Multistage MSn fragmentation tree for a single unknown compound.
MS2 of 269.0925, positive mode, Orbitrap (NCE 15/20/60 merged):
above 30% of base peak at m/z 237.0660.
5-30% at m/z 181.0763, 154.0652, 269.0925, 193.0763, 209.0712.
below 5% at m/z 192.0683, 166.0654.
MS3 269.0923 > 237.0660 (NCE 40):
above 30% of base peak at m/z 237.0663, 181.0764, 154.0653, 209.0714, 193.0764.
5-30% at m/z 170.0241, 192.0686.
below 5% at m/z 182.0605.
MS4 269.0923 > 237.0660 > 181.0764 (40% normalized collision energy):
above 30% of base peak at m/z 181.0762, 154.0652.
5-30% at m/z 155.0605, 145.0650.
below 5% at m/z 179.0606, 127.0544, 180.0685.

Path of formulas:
C15H13N2O3+ -(CH4O)-> C14H9N2O2+ -(C2O2)-> C12H9N2+
{"adduct": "[M+H]+", "formula": "C15H12N2O3", "class": "Isoquinolones and derivatives", "smiles": "COC(=O)c1[nH]c(=O)c2ccccc2c1-c1ccc[nH]1"}
